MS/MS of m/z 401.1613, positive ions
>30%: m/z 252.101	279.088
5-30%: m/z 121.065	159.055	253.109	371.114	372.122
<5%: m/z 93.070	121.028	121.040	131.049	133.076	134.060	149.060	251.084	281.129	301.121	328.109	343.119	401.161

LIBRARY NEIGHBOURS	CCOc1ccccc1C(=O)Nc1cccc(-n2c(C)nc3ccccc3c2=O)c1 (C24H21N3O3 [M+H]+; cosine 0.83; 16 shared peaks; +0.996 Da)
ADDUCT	[M+H]+
FORMULA	C23H20N4O3
SMILES	CCOc1ccccc1C(=O)Nc1ccc(-n2c(C)nc3ncccc3c2=O)cc1
INSTRUMENT	Orbitrap ID-X
COLLISION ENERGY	NCE 60
